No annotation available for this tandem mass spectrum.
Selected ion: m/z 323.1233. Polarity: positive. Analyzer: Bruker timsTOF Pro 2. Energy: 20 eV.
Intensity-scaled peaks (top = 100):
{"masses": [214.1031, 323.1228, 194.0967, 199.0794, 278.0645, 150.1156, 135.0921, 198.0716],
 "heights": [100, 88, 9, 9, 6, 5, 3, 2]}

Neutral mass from [M+H]+: 323.1233 - 1.0073 = 322.1160 Da.
Only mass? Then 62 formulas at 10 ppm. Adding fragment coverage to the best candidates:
C9H19FN8S2 +0.7 ppm, 100%
C11H14F4N6O -1.5 ppm, 100%
C14H13F3N6 +2.0 ppm, 100%
C16H19FN2O2S +2.8 ppm, 100%
C11H20ClFN6S +5.4 ppm, 100%
Fragments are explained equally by C16H19FN2O2S and C14H13F3N6; identified formula C16H19FN2O2S (+2.8 ppm, RDBE 8).
Annotated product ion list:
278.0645 C14H13FNO2S+, loss of dimethylamine or ethylamine (C2H7N)
150.1156 C9H14N2+, loss of C7H6FO2S
Name: N-{2-[(dimethylamino)methyl]phenyl}-2-fluoro-4-methylbenzene-1-sulfonamide; Formula: C16H19FN2O2S; SMILES: Cc1ccc(S(=O)(=O)Nc2ccccc2CN(C)C)c(F)c1
